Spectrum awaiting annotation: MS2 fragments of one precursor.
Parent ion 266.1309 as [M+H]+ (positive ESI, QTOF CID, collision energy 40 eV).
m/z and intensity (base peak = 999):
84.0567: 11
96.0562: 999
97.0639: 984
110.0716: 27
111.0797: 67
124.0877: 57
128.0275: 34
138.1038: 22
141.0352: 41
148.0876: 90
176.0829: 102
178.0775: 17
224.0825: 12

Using [M+H]+, the arithmetic 266.1309 - 1.0073 gives 265.1236 Da for M.
10 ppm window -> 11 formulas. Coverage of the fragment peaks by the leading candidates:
C15H20ClNO +1.1 ppm, 98%
C13H16FN3O2 +3.7 ppm, 100%
C13H19N3OS -4.8 ppm, 99%
C16H15N3O +8.0 ppm, 100%
The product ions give C13H16FN3O2 and C16H15N3O the same support; formula: C13H16FN3O2 (+3.7 ppm, RDBE 7).
Here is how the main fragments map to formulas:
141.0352 C7H6FO2+, loss of C6H11N3
96.0562 C4H6N3+, loss of C9H11FO2
Fragment-to-structure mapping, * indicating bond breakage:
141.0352 *COc1ccc(F)cc1O*
96.0562 *Cc1ncnn1C
We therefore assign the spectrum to CC(C)Oc1cc(F)ccc1OCc1ncnn1C, a compound of formula C13H16FN3O2.
